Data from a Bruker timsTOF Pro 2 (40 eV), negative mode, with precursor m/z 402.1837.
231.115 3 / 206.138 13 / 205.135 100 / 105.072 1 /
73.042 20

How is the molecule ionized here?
[M+HCOO]-
MolecularFormula:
C20H24FN3O2
Label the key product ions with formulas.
205.135 C12H17N2O-; 73.042 C2H5N2O-
Proposed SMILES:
Cc1ccc(C)c(C(C)NC(=O)CNC(=O)NCc2ccc(F)cc2)c1
Structure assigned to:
N-[1-(2,5-dimethylphenyl)ethyl]-2-({[(4-fluorophenyl)methyl]carbamoyl}amino)acetamide
